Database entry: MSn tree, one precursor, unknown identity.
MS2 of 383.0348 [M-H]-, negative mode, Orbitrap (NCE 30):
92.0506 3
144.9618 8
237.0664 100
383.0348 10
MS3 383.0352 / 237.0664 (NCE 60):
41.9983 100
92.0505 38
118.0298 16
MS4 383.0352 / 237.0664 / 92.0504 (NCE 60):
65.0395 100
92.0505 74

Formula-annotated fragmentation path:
C20H13Cl2N2O2-, minus C6H4Cl2 gives C14H9N2O2-, minus C8H3NO2 gives C6H6N-
formula: C20H14Cl2N2O2
smiles: c1(Cl)ccc(C(=O)Nc2ccc(C(=O)Nc3ccccc3)cc2)c(Cl)c1
